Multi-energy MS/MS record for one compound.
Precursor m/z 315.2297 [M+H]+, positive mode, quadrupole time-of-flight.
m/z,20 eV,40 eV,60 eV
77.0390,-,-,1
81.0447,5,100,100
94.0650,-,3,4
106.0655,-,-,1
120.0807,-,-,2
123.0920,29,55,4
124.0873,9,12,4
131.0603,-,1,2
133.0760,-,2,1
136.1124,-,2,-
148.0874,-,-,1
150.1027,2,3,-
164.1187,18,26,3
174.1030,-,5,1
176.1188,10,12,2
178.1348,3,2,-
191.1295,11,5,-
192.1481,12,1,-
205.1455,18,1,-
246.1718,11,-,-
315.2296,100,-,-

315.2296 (C17H27N6+) dominates at low energy and 81.0447 (C4H5N2+) at high energy.
What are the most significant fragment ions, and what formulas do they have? 205.1455 C11H17N4+, 191.1295 C10H15N4+, 176.1188 C10H14N3+, 164.1187 C9H14N3+, 124.0873 C6H10N3+, 123.0920 C7H11N2+, 81.0447 C4H5N2+. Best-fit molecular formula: C17H26N6. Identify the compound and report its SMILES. c1(N(C)C)ccc(C2CCCN2Cc2ccnn2C(C)C)nn1.
